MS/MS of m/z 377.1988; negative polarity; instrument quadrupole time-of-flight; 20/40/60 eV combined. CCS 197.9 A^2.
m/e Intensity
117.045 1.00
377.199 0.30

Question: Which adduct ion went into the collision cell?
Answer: [M-H]-
Question: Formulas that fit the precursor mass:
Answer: C16H32Cl2N6 (-1.3 ppm), C22H26N4O2 (+1.3 ppm), C17H27ClN8 (+3.6 ppm), C15H31N4O5P (+7.6 ppm); 52 CHNOPSFCl formulas within 10 ppm
Question: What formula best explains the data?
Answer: C22H26N4O2
Question: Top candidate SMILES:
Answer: c1cccc(CN2CCOCC2)c1CNC(=O)CCn1cnc2ccccc21
